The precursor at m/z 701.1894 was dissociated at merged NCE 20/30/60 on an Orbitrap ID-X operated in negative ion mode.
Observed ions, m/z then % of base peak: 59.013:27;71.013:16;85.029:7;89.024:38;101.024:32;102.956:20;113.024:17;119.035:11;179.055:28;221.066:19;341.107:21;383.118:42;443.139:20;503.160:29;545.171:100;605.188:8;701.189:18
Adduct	[M+Cl]-
Precursor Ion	C24H42ClO21-
Formula	C24H42O21
Groups	alcohol; glycoside
Smiles	OCC1OC(OCC2OC(OCC3OC(OCC4OC(O)C(O)C(O)C4O)C(O)C(O)C3O)C(O)C(O)C2O)C(O)C(O)C1O
Name	Isomaltotetraose
